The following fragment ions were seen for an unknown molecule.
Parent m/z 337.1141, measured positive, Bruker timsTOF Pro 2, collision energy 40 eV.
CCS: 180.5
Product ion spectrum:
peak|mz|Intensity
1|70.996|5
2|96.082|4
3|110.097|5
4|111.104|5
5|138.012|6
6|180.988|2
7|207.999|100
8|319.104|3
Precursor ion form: [M+H]+
Best-fit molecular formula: C17H21ClN2OS
What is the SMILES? CC(C)(O)C1CCCN1Cc1csc(-c2ccc(Cl)cc2)n1
